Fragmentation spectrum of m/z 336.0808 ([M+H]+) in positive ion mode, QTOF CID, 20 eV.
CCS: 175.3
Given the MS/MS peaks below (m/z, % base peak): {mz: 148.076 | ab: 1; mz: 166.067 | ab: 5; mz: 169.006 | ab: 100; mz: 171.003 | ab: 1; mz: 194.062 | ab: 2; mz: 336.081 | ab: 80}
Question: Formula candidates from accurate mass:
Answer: C12H18ClF4NOS (+0.4 ppm), C17H15ClFNO3 (+3.2 ppm), C16H15FNO4P (+3.7 ppm), C9H21NO8S2 (+8.0 ppm); 90 CHNOPSFCl formulas within 10 ppm
Question: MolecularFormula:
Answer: C17H15ClFNO3
Question: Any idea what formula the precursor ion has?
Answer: C17H16ClFNO3+
Question: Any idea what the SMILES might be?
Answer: C(=O)(c1ccc(OC)c(Cl)c1)N1CC(C)Oc2cc(F)ccc21
